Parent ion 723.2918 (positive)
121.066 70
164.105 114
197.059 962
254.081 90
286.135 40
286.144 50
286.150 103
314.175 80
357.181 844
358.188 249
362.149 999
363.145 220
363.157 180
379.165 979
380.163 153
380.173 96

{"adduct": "[2M+H]+", "formula": "C21H19N3O3", "precursor_ion": "C42H39N6O6+", "fragments": "362.149 C21H20N3O3+, 254.081 C15H12NO3+, 197.059 C13H9O2+", "rdbe": "14", "smiles": "O=C(CNC(=O)c1ccc(Oc2ccccc2)cc1)NCc1ccncc1", "name": "2-[(4-phenoxyphenyl)formamido]-N-[(pyridin-4-yl)methyl]acetamide", "instrument": "Bruker timsTOF Pro 2", "collision_energy": "20/40/60 eV combined"}
